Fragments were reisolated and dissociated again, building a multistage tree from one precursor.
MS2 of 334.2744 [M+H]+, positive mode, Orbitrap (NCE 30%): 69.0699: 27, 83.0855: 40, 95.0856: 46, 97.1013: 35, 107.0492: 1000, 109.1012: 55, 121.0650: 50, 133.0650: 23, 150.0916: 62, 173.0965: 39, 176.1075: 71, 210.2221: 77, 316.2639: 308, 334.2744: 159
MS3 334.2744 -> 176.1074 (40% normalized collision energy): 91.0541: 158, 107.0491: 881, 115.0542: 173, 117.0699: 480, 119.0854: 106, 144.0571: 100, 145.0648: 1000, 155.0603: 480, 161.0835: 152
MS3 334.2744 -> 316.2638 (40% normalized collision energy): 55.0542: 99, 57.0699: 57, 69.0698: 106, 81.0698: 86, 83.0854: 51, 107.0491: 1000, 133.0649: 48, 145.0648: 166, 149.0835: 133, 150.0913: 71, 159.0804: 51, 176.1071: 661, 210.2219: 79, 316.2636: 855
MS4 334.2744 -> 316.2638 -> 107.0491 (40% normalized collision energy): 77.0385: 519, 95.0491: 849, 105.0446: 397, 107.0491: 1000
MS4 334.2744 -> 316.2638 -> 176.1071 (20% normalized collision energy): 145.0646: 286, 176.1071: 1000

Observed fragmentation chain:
C21H36NO2+ -(C10H22O)-> C11H14NO+
C21H36NO2+ -(H2O)-> C21H34NO+ -(C14H27N)-> C7H7O+
C21H36NO2+ -(H2O)-> C21H34NO+ -(C10H20)-> C11H14NO+
{"formula": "C21H35NO2", "smiles": "CCC(C)CC(C)C=CCCC(O)C(Cc1ccc(O)cc1)NC", "name": "4-[(E)-3-Hydroxy-8,10-dimethyl-2-(methylamino)dodec-6-enyl]phenol", "reported_from": "Pseudallescheria boydii"}
